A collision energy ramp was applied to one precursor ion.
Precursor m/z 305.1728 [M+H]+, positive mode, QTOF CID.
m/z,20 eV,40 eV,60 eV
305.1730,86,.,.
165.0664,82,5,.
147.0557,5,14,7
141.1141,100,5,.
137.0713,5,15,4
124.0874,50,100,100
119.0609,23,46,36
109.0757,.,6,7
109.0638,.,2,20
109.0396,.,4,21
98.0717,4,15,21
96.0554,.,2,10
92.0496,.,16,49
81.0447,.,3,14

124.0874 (C6H10N3+) becomes the base peak at high energy, while 141.1141 (C6H13N4+) holds that role at low energy.
{"formula": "C14H20N6O2", "smiles": "CCc1nc(C(C)NC(=O)c2c[nH]nc2C2CCOC2)n[nH]1"}
